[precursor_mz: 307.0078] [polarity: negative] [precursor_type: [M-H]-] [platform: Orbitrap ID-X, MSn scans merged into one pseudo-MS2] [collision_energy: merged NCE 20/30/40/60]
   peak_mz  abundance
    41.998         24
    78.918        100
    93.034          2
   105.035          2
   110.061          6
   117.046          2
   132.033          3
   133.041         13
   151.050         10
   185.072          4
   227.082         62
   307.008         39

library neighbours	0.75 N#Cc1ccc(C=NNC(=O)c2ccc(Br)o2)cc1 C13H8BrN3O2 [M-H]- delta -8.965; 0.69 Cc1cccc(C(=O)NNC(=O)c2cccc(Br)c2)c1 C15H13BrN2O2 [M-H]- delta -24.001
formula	C13H13BrN2O2
diagnostic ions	78.918 = bromide; 41.998 = cyanate
smiles	O=C1C=C(NNC(=O)c2ccccc2Br)CCC1
name	2-bromo-N'-(3-oxo-1-cyclohexen-1-yl)benzohydrazide
